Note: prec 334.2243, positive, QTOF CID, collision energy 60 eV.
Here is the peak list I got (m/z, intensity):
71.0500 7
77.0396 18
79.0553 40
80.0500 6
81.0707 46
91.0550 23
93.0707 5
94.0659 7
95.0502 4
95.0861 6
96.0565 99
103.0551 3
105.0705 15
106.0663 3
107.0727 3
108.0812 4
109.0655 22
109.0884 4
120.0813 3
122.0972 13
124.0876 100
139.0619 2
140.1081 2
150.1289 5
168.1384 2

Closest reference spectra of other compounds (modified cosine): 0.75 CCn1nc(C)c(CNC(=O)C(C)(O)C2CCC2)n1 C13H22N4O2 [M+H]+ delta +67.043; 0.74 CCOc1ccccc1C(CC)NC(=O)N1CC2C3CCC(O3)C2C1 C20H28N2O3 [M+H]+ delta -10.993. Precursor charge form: [M+H]+. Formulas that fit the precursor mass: C17H27N5O2 (+1.6 ppm), C12H28ClN9 (+4.2 ppm), C12H27F4N5O (+5.6 ppm), C14H31N5O2S (-8.5 ppm), C14H28F5N3 (-9.9 ppm); 13 CHNOPSFCl formulas within 10 ppm. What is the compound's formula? C17H27N5O2. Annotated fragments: 124.0876 C6H10N3+; 96.0565 C4H6N3+; 91.0550 C7H7+; 81.0707 C6H9+; 79.0553 C6H7+. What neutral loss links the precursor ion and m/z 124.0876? C11H18N2O2. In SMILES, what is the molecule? CCn1nc(C)c(CNC(=O)N2CC3(CCC3)C2C2CCCO2)n1.
